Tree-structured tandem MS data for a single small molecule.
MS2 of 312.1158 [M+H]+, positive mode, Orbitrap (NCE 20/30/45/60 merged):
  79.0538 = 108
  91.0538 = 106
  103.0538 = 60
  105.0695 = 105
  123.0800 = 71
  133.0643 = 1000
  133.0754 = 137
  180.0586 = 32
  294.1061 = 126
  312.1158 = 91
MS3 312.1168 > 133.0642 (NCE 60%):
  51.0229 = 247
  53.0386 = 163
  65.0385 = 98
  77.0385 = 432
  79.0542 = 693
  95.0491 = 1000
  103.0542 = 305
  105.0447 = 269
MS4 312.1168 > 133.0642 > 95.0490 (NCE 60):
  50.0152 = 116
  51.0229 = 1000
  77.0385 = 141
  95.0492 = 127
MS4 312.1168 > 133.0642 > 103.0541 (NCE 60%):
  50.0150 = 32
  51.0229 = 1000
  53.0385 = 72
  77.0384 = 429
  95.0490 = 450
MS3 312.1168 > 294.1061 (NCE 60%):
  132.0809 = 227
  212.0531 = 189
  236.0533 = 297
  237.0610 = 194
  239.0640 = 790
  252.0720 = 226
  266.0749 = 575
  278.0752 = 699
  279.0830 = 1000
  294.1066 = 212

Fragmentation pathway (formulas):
C17H18N3OS+ -(C8H9N3S)-> C9H9O+ -(C3H2)-> C6H7O+
C17H18N3OS+ -(C8H9N3S)-> C9H9O+ -(CH2O)-> C8H7+
C17H18N3OS+ -(H2O)-> C17H16N3S+
{"formula": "C17H17N3OS", "smiles": "CCc1ccc(C(=O)Nc2cc(-c3ccn[nH]3)sc2C)cc1", "name": "4-ETHYL-N-[2-METHYL-5-(1H-PYRAZOL-5-YL)THIOPHEN-3-YL]BENZAMIDE"}
